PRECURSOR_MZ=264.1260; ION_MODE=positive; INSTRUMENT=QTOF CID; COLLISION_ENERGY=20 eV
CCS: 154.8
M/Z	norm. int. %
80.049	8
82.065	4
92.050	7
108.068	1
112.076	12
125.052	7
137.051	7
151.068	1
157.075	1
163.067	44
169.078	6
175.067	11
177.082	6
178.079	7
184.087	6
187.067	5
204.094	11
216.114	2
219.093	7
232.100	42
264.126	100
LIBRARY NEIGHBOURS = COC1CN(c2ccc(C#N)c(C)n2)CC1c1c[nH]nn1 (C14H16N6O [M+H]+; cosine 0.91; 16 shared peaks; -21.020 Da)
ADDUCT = [M+H]+
FORMULA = C12H14FN5O
GROUPS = methoxy; pyridine; pyrrolidine; aryl fluoride
SMILES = COC1CN(c2ncccc2F)CC1c1c[nH]nn1
